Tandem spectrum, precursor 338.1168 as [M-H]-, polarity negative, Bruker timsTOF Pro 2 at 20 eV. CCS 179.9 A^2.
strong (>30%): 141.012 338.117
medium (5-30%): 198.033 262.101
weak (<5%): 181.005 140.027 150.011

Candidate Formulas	C17H22ClNO4 (+1.0 ppm), C18H20F3NS (-8.2 ppm), C13H26NO5PS (-8.4 ppm); 59 CHNOPSFCl formulas within 10 ppm
Formula	C17H22ClNO4
Fragments	262.101 C15H17ClNO-; 198.033 C9H9ClNO2-; 141.012 C7H6ClO-
Groups	amide, alcohol, benzene ring, aryl chloride
Smiles	c1(C)cc(Cl)ccc1OCC(=O)NC1CC(O)C12CCOCC2
